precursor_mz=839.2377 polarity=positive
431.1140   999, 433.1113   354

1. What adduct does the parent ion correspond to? [2M+Na]+
2. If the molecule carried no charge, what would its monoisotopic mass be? 408.1241
3. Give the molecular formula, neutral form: C23H21ClN2O3
4. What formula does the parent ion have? C46H42Cl2N4NaO6+
5. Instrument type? Bruker timsTOF Pro 2
6. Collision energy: stepped 20/40/60 eV
7. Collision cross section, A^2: 275.3
